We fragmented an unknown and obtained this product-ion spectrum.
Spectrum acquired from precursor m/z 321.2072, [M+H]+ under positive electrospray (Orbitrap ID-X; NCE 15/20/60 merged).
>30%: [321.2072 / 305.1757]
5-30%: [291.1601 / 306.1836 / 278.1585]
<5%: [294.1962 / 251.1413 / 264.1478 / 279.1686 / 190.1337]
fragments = 306.1836 C19H22N4+; 305.1757 C19H21N4+; 291.1601 C18H19N4+
formula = C20H24N4
rdbe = 11
smiles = CC(C)(C)c1cc(N2CCCC2)n2ncc(-c3ccccc3)c2n1
